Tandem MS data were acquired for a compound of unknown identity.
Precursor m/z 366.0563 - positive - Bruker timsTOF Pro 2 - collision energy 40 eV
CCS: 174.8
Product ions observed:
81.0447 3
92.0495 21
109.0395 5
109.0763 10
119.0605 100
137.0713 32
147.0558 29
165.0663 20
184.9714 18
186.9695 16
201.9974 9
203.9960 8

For [M+H]+ the neutral molecule weighs 366.0563 - 1.0073 = 365.0490.
Allowing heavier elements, C14H16BrN5O2 fits at +0.8 ppm (RDBE 9).
Interpretation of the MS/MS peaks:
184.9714 C6H6BrN2+, loss of C8H11N3O2
165.0663 C8H9N2O2+, loss of C6H8BrN3
147.0558 C8H7N2O+, loss of C6H10BrN3O
137.0713 C7H9N2O+, loss of C7H8BrN3O
119.0605 C7H7N2+, loss of C7H10BrN3O2
109.0763 C6H9N2+, loss of C8H8BrN3O2
92.0495 C6H6N+, loss of C8H11BrN4O2
Structure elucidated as CC(NC(=O)c1c[nH]nc1C1CCOC1)c1ncc(Br)cn1; its formula is C14H16BrN5O2.
